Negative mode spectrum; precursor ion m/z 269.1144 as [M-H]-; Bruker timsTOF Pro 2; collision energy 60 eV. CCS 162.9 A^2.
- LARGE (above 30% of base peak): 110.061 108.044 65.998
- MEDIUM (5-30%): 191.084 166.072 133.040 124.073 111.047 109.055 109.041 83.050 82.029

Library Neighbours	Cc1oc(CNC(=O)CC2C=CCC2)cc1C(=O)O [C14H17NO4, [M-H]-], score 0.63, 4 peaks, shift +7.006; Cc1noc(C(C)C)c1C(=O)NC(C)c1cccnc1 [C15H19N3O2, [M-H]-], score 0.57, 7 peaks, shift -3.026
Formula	C12H18N2O5
Fragments	191.084 C10H11N2O2-; 133.040 C7H5N2O-; 110.061 C6H8NO-; 109.055 C6H7NO-; 109.041 C5H5N2O-; 82.029 C4H4NO-; 65.998 C3NO-
Smiles	OC(C)(CNC(=O)c1c(C)noc1C(C)C)C(=O)O
